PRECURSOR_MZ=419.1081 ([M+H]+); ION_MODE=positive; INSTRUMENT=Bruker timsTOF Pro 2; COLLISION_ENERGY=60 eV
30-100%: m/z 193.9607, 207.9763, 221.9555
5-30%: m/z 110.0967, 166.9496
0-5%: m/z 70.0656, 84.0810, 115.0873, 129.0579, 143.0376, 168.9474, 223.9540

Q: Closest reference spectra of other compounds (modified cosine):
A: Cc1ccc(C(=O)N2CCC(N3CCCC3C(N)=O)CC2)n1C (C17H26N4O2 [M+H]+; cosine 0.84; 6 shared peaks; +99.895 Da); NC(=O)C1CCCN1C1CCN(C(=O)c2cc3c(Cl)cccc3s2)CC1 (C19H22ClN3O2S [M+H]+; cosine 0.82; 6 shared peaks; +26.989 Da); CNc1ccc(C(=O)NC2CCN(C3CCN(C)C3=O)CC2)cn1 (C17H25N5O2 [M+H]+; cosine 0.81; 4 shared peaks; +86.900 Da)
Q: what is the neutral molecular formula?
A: C19H23BrN4O2
Q: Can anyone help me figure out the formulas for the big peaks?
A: 221.9555 C9H5BrNO+; 193.9607 C8H5BrN+; 110.0967 C7H12N+; 84.0810 C5H10N+
Q: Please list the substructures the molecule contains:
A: amide; tertiary amine; benzene ring; indole; piperidine; pyrrolidine; aryl bromide
Q: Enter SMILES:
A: NC(=O)C1CCCN1C1CCN(C(=O)c2cc3c(Br)cccc3[nH]2)CC1
